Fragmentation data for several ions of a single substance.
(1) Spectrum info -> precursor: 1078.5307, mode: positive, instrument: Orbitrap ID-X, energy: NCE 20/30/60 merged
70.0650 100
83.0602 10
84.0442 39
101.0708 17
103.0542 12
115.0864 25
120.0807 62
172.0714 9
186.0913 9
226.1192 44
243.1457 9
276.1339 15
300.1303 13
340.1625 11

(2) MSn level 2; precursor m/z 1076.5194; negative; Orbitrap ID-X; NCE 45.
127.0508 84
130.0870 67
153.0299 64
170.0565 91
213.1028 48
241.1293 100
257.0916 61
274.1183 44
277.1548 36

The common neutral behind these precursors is 1077.5234 from 1078.5307 as [M+H]+; 1077.5267 from 1076.5194 as [M-H]-.
{"formula": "C50H71N13O14", "fragments": "from the [M-H]- precursor, 277.1548 C15H21N2O3-, 130.0870 C6H12NO2-", "smiles": "CCC(C)C(NC(=O)C(Cc1ccccc1)NC(=O)C(CCC(N)=O)NC(=O)CNC(=O)C(CC(N)=O)NC(=O)C(CCC(N)=O)NC(=O)C1CCCN1C(=O)C(CCC(N)=O)NC(=O)C(N)Cc1ccccc1)C(=O)O", "name": "Nucleoprotein (396-404)"}
